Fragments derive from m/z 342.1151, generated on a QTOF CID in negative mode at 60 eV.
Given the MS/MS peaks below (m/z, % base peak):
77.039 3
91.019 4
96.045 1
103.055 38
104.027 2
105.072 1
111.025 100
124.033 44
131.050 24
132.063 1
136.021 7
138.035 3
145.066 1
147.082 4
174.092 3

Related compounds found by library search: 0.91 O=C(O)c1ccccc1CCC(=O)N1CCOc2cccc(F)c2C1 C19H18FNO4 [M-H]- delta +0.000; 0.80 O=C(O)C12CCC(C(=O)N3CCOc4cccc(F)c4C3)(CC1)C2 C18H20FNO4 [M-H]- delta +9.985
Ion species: [M-H]-
Molecule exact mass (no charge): 343.1220
So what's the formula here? C19H18FNO4
Major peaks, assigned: 136.021 C7H3FNO-; 131.050 C9H7O-; 124.033 C7H5FO-; 111.025 C6H4FO-; 103.055 C8H7-; 91.019 C6H3O-; 77.039 C6H5-
What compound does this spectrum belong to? 2-[3-(7-fluoro-2,3,4,5-tetrahydro-1,4-benzoxazepin-4-yl)-3-oxopropyl]benzoic acid
Best-matching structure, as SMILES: C(=O)(O)c1ccccc1CCC(=O)N1CCOc2ccc(F)cc2C1
